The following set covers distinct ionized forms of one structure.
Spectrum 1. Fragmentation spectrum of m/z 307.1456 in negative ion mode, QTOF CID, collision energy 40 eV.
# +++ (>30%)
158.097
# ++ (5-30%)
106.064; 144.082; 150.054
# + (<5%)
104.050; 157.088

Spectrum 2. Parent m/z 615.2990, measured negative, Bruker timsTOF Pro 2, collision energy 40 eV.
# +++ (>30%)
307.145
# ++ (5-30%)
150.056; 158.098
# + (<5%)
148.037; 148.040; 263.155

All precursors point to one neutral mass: 308.1529 from 307.1456 as [M-H]-, 308.1531 from 615.2990 as [2M-H]-.
FORMULA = C19H20N2O2
FRAGMENTS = from the [2M-H]- precursor, 307.145 C19H19N2O2-; 263.155 C18H19N2-; 158.098 C11H12N-; 150.056 C8H8NO2-
SMILES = Cc1cc(C)c2cc(CNCc3ccc(C(=O)O)cc3)[nH]c2c1
